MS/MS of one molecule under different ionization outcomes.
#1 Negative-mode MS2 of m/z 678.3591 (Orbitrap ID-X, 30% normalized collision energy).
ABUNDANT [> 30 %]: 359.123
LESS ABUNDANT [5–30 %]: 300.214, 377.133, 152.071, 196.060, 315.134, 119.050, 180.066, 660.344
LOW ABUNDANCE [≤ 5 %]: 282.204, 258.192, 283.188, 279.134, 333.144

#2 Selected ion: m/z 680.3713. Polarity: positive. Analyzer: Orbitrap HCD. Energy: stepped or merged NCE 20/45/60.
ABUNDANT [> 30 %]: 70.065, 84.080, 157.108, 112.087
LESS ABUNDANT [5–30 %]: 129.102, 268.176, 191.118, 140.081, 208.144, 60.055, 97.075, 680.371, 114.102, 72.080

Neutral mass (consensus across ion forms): 679.3664 from 678.3591 as [M-H]-; 679.3640 from 680.3713 as [M+H]+
Formula	C30H49N9O9
Fragments	from the [M-H]- precursor, 300.214 C12H26N7O2-; 258.192 C11H24N5O2-; 180.066 C9H10NO3-; 119.050 C8H7O-
Class	Carboxylic acids and derivatives / Amino acids, peptides, and analogues
Name	Thymopentin
Smiles	CC(C)C(NC(=O)C(CC(=O)O)NC(=O)C(CCCCN)NC(=O)C(N)CCCN=C(N)N)C(=O)NC(Cc1ccc(O)cc1)C(=O)O
